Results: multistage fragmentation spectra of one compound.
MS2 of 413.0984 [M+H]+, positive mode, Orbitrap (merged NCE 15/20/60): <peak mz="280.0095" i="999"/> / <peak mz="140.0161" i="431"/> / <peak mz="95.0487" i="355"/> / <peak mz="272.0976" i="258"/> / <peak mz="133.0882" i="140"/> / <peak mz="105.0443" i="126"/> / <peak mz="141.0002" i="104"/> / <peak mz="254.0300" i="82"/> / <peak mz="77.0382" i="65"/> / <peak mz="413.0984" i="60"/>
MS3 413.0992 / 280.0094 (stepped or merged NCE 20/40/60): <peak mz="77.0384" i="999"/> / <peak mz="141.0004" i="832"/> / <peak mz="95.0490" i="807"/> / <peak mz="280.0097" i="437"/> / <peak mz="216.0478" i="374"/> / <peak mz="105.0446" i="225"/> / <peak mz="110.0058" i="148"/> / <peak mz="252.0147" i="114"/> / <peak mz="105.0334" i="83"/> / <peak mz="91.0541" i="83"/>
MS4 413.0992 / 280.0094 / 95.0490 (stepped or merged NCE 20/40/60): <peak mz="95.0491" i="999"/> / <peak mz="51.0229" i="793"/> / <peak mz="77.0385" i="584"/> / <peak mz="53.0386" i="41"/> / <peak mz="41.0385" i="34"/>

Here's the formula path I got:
C21H21N2O3S2+, minus C9H11N gives C12H10NO3S2+
Q: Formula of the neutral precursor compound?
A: C21H20N2O3S2
Q: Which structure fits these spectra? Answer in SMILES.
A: c12ccc(NC(=O)c3sccc3N(C)S(=O)(=O)c3ccccc3)cc1CCC2
